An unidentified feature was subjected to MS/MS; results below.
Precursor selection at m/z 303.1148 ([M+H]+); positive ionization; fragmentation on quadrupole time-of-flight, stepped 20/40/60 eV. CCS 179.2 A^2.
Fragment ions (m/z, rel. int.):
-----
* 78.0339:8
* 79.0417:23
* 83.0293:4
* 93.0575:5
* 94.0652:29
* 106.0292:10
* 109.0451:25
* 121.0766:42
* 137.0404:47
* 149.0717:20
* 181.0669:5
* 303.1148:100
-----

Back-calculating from [M+H]+, 303.1148 - 1.0073 yields a neutral mass of 302.1075 Da.
Of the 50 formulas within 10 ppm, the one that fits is C16H15FN2O3 (+2.8 ppm, RDBE 10).
Breaking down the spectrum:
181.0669 C10H10FO2+, loss of C6H6N2O
137.0404 C8H6FO+, loss of C8H10N2O2
121.0766 C7H9N2+, loss of C9H7FO3
109.0451 C7H6F+, loss of C9H10N2O3; fluorobenzyl
106.0292 C6H4NO+, loss of C10H12FNO2
79.0417 C5H5N+, loss of C11H11FNO3
78.0339 C5H4N+, loss of C11H12FNO3
Matched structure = 2-[(pyridin-4-yl)formamido]ethyl 3-fluoro-5-methylbenzoate, C16H15FN2O3, Cc1cc(F)cc(C(=O)OCCNC(=O)c2ccncc2)c1
